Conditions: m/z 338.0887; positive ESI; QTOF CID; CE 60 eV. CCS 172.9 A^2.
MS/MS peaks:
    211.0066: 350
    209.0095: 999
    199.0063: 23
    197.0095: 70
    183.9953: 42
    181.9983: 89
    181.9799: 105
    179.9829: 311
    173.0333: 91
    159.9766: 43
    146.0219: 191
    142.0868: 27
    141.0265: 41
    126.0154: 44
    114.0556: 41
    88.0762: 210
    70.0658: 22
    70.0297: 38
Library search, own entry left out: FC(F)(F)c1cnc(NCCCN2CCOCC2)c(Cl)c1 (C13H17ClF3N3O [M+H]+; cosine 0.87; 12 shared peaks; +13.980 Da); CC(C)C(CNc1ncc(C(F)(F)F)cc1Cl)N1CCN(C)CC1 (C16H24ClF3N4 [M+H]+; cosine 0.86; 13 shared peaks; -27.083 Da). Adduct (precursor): [M+H]+. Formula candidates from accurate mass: C9H17ClN7O3P (-1.4 ppm), C9H17F2NO10 (-1.9 ppm), C13H15ClF3N3O2 (+2.8 ppm); 81 CHNOPSFCl formulas within 10 ppm. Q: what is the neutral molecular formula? C13H15ClF3N3O2. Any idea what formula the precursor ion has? C13H16ClF3N3O2+. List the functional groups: amide, pyridine, morpholine, trifluoromethyl, aryl chloride. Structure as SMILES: O=C(CCNc1ncc(C(F)(F)F)cc1Cl)N1CCOCC1.
